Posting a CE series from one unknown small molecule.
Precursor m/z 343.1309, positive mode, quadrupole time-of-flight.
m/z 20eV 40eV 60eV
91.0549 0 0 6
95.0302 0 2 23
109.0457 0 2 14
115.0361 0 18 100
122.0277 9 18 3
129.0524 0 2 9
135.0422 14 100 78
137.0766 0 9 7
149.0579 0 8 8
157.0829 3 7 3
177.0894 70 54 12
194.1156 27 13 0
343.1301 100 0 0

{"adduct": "[M+H]+", "fragments": "194.1156 C9H15F3N+; 177.0894 C9H12F3+; 135.0422 C6H6F3+; 122.0277 C3H8NO2S+", "formula": "C13H21F3N2O3S", "smiles": "CC(NS(C)(=O)=O)C(=O)NC12CCC(C(F)(F)F)(CC1)CC2"}
